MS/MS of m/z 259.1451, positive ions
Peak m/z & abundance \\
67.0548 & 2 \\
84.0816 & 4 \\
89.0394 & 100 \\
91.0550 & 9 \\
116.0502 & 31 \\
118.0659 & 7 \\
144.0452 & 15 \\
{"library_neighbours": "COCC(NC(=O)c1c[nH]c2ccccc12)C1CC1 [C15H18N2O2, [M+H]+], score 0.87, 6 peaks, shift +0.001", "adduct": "[M+H]+", "formula": "C15H18N2O2", "name": "rac-N-[(1R,2R)-2-methoxycyclopentyl]-1H-indole-2-carboxamide", "smiles": "c1(C(=O)NC2CCCC2OC)cc2ccccc2[nH]1", "instrument": "Bruker timsTOF Pro 2", "collision_energy": "60 eV", "ccs": "161.7"}
